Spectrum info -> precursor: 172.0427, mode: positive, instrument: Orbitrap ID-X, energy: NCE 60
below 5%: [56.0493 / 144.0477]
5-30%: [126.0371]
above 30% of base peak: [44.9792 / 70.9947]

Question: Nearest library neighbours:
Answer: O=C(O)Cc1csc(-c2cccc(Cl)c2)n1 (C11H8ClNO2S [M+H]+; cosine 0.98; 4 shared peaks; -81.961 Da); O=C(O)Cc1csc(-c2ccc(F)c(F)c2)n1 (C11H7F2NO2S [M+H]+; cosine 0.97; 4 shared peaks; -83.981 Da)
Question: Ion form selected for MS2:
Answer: [M+H]+
Question: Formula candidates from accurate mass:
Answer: C7H9NO2S (+0.1 ppm), C5H3F2N5 (-1.3 ppm)
Question: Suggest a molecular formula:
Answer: C7H9NO2S
Question: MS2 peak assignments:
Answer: 126.0371 C6H8NS+
Question: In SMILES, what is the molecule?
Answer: CCc1nc(CC(=O)O)cs1
